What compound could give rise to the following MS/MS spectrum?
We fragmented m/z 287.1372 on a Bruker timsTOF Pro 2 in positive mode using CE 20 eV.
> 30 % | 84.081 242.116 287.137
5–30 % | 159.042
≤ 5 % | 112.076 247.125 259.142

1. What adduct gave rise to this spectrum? [M+H]+
2. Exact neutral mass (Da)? 286.1293
3. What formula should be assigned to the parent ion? C14H18F3N2O+
4. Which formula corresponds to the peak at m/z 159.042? C8H6F3+
5. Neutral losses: CO (carbon monoxide) to 259.142; CH3NO (formamide (or NH3 + CO)) to 242.116
6. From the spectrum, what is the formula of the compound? C14H17F3N2O
7. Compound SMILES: O=C1NCCCCC1NCc1ccccc1C(F)(F)F
